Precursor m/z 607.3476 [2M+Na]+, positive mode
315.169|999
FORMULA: C16H24N2O3
FRAGMENTS: 315.169 C16H24N2NaO3+
INSTRUMENT: Bruker timsTOF Pro 2
COLLISION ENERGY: stepped 20/40/60 eV
CCS: 241.7
